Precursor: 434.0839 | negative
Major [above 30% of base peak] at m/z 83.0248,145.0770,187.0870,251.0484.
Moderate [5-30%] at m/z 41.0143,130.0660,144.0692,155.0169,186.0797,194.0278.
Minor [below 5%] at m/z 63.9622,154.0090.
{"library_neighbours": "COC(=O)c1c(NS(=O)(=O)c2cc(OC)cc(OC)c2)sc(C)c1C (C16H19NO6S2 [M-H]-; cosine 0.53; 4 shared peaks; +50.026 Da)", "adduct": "[M-H]-", "neutral_mass": "435.0923", "candidate_formulas": "C14H22ClN7O3S2 (-0.5 ppm), C12H24ClFN5O5PS (+0.8 ppm), C22H17F4NO2S (-1.0 ppm), C19H21N3O5S2 (-2.5 ppm), C15H14F5N7OS (+2.5 ppm); 132 CHNOPSFCl formulas within 5 ppm", "formula": "C19H21N3O5S2", "precursor_ion": "C19H20N3O5S2-", "fragments": "251.0484 C11H11N2O3S-; 155.0169 C7H7O2S-; 83.0248 C3H3N2O-; 63.9622 O2S-; 41.0143 CHN2-", "smiles": "Cc1ccc(S(=O)(=O)Cc2noc(CCNS(=O)(=O)c3ccc(C)cc3)n2)cc1", "name": "4-METHYL-N-(2-{3-[(4-METHYLBENZENESULFONYL)METHYL]-1,2,4-OXADIAZOL-5-YL}ETHYL)BENZENE-1-SULFONAMIDE", "instrument": "Orbitrap ID-X, MSn scans merged into one pseudo-MS2", "collision_energy": "NCE 20/30/40/60 merged"}
